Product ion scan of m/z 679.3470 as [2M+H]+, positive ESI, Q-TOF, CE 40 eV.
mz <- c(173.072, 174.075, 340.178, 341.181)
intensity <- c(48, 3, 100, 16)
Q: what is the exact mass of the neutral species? 339.1695. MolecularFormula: C18H21N5O2. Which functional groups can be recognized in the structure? amide, benzene ring, piperidine, imidazole. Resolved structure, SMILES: Cc1noc(C2CCN(C(=O)c3ccc4c(c3)nc(C)n4C)CC2)n1.
